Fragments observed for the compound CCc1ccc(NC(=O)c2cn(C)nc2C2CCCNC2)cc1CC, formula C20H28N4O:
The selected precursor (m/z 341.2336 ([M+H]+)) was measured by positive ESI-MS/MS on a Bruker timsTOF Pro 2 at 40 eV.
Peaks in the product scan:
mz,intensity,formula
95.0612,4,C5H7N2+
97.0768,4,
106.0658,9,C7H8N+
109.0767,3,C6H9N2+
121.0773,3,C7H9N2+
123.0557,5,C6H7N2O+
132.0693,3,C8H8N2+
133.0770,7,C8H9N2+
135.0921,14,C8H11N2+
136.0878,8,C7H10N3+
147.0922,96,C9H11N2+
149.0711,5,C8H9N2O+
149.1050,5,
163.0871,27,C9H11N2O+
164.0834,13,C8H10N3O+
164.1188,41,C9H14N3+
174.1032,31,C10H12N3+
192.1137,100,C10H14N3O+
323.2238,6,C20H27N4+
CCS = 194.4
